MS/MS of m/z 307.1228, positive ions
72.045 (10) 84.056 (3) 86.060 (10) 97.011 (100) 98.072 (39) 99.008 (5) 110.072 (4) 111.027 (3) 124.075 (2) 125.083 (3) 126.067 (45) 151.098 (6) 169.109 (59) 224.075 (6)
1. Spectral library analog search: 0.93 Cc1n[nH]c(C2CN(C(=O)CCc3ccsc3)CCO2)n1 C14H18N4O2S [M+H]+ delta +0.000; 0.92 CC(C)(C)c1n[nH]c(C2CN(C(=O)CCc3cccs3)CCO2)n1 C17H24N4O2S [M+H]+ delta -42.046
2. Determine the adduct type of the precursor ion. [M+H]+
3. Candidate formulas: C8H17F3N4O5 (+1.4 ppm), C14H18N4O2S (+1.6 ppm), C11H17ClF2N6 (-5.2 ppm), C13H22O6S (+5.9 ppm), C12H17F3N4S (+9.5 ppm); 42 CHNOPSFCl formulas within 10 ppm
4. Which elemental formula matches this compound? C14H18N4O2S
5. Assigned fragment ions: 169.109 C7H13N4O+, 126.067 C5H8N3O+, 98.072 C4H8N3+, 97.011 C5H5S+, 72.045 C3H6NO+
6. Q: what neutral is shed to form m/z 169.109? C7H6OS
7. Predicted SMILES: Cc1n[nH]c(C2CN(C(=O)CCc3cccs3)CCO2)n1
8. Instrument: Bruker timsTOF Pro 2
9. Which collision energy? 40 eV
10. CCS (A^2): 160.9
